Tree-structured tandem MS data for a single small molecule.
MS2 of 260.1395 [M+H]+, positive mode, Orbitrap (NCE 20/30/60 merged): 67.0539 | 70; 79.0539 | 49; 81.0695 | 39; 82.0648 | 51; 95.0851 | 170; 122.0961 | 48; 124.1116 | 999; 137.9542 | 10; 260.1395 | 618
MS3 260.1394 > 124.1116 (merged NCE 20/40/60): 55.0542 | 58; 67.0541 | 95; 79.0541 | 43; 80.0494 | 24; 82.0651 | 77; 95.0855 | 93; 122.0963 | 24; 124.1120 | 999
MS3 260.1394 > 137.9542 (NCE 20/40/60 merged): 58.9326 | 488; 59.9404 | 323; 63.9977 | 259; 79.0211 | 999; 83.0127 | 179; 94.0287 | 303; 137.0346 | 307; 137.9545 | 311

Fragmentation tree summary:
C14H18N3O2+ -(C6H4N2O2)-> C8H14N+
Q: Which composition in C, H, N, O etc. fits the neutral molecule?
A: C14H17N3O2
Q: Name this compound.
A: rac-(3aR,7aS)-3a-[3-(furan-3-yl)-1,2,4-oxadiazol-5-yl]-octahydro-1H-indole
Q: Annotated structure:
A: c1cc(-c2noc(C34CCCCC3NCC4)n2)co1
